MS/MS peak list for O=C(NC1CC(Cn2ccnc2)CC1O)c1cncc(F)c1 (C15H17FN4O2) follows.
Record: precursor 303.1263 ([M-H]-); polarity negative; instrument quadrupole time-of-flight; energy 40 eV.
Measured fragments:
- (67.030 71)
- (76.018 4)
- (83.050 2)
- (96.026 100)
- (124.019 3)
- (136.040 2)
- (139.031 22)
- (180.033 3)
- (233.073 6)
- (285.116 14)
- (301.110 11)
